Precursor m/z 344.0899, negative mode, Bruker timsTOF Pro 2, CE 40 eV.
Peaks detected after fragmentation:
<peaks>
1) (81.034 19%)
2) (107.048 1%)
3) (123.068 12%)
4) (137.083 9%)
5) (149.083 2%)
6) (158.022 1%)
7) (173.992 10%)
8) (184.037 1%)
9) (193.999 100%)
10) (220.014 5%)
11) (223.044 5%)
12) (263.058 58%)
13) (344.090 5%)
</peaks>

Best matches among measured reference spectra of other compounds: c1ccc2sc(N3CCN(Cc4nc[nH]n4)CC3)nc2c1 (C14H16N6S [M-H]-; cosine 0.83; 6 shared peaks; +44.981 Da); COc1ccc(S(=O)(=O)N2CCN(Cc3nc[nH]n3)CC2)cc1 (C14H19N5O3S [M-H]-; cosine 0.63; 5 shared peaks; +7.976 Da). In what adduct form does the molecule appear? [M-H]-. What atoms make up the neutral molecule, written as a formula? C14H15ClF3N5. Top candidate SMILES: FC(F)(F)c1ccc(N2CCN(Cc3nc[nH]n3)CC2)c(Cl)c1.
